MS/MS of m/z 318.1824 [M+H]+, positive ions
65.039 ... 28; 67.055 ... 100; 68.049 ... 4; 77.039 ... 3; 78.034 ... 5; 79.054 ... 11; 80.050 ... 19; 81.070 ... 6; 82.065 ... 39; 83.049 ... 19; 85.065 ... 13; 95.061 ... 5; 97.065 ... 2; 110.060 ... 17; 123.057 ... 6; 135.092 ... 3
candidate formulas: C17H23N3O3 (+3.7 ppm), C15H20FN7 (-4.1 ppm), C15H25F2N3S (+4.4 ppm), C14H25ClFN5 (-9.9 ppm); 24 CHNOPSFCl formulas within 10 ppm
formula: C17H23N3O3
precursor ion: C17H24N3O3+
fragments: 82.065 C5H8N+, 67.055 C5H7+, 65.039 C5H5+
smiles: COC1(c2nc(C3CC3)no2)CCN(C(=O)C2CC=CC2)CC1
instrument: Bruker timsTOF Pro 2
collision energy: 60 eV
ccs: 180.3
